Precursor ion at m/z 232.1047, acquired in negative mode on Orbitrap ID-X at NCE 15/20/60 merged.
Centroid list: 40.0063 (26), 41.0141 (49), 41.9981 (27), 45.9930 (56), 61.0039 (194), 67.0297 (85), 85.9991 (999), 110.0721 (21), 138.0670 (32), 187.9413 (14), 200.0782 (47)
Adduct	[M-H]-
Neutral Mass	233.1124
Precursor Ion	C7H14N5O4-
Fragments	200.0782 C6H10N5O3-; 138.0670 C6H8N3O-; 85.9991 CN3O2-; 67.0297 C3H3N2-; 61.0039 HN2O2-; 45.9930 NO2-; 41.0141 CHN2-
Neutral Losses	CH4O (methanol) to 200.0782
Formula	C7H15N5O4
Smiles	COC(=O)C(N)CCCN=C(N)N[N+](=O)[O-]
